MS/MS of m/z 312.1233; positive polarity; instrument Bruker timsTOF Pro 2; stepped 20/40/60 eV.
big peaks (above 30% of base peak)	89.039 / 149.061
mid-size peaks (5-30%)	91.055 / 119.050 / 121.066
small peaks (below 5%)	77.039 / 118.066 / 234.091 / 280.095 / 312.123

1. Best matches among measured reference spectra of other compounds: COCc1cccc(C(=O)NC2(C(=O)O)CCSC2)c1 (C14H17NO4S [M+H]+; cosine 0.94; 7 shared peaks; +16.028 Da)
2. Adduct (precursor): [M+H]+
3. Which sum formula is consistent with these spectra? C18H17NO4
4. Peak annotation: 149.061 C9H9O2+, 121.066 C8H9O+, 119.050 C8H7O+, 91.055 C7H7+, 89.039 C7H5+
5. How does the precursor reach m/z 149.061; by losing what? C9H9NO2
6. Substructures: carboxylic acid, amide, methoxy, benzene ring
7. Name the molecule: 1-[3-(methoxymethyl)benzoyl]-2,3-dihydro-1H-indole-3-carboxylic acid
8. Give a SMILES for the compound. COCc1cccc(C(=O)N2CC(C(=O)O)c3ccccc32)c1
